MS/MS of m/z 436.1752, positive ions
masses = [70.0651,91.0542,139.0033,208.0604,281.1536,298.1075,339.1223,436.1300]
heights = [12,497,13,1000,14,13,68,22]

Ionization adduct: [M+H]+
Possible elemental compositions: C17H26F5NO6 (-0.2 ppm), C25H25NO6 (-0.6 ppm), C20H26ClN5O4 (+1.4 ppm), C19H26N5O5P (+1.8 ppm); 84 CHNOPSFCl formulas within 5 ppm
Which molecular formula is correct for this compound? C25H25NO6
Determine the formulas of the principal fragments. 208.0604 C10H10NO4+; 91.0542 C7H7+
Please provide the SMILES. COc1ccc(C2CCCN2C(=O)c2cc(=O)c(OCc3ccccc3)co2)c(OC)c1
Instrument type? Orbitrap ID-X
Collision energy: 20% (normalized)
